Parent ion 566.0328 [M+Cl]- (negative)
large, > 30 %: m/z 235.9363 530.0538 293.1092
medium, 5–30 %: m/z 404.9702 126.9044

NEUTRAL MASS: 531.0631
FORMULA: C21H21F3IN3O2
FRAGMENTS: 530.0538 C21H20F3IN3O2-, 126.9044 I-
CLASS: Benzene and substituted derivatives / Benzoic acids and derivatives
GROUPS: amide; alcohol; secondary amine; aniline nitrogen; benzene ring; piperidine; aryl fluoride
SMILES: O=C(c1ccc(F)c(F)c1Nc1ccc(I)cc1F)N1CC(O)(C2CCCCN2)C1
NAME: Cobimetinib
INSTRUMENT: Orbitrap ID-X
COLLISION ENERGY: NCE 20%
